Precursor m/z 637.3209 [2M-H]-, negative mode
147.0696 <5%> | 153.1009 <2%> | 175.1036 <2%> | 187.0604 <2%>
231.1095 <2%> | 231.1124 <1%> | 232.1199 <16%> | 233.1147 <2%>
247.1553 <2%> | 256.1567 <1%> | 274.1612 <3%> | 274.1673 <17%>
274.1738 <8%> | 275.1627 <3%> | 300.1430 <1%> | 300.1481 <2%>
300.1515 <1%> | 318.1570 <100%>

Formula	C15H21N5O3
Smiles	n1c(-c2cnn(CC)c2)c(C(=O)N(CCC)CC(=O)O)cn1C
Instrument	Bruker timsTOF Pro 2
Collision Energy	40 eV
Ccs	261.4
